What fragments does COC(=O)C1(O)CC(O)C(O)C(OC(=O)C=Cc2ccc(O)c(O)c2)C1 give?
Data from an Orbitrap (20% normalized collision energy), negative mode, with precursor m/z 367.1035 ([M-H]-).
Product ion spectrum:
# Minor, 0-5%
193.050 [C10H9O4-]
# Moderate, 5-30%
135.044 [C8H7O2-]
# Major, 30-100%
367.103 [C17H19O9-] 161.024 [C9H5O3-]
